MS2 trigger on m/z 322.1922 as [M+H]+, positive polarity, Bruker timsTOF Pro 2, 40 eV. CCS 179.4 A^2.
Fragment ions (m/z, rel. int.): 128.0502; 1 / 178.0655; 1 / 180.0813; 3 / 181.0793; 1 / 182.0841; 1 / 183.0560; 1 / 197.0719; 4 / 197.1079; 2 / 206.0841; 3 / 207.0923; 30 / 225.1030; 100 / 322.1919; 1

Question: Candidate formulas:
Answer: C17H24FN3O2 (-1.0 ppm), C20H23N3O (+2.5 ppm), C12H27N5O3S (+4.6 ppm), C14H25F2N3O3 (-4.6 ppm), C13H20FN9 (+7.3 ppm); 17 CHNOPSFCl formulas within 10 ppm
Question: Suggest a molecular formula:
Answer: C20H23N3O
Question: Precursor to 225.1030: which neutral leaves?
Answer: C6H11N
Question: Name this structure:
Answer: 3-{2-azabicyclo[2.2.1]heptane-2-carbonyl}-2-(pyrrolidin-1-yl)quinoline
Question: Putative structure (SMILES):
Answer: N1(C(=O)c2cc3ccccc3nc2N2CCCC2)CC2CCC1C2
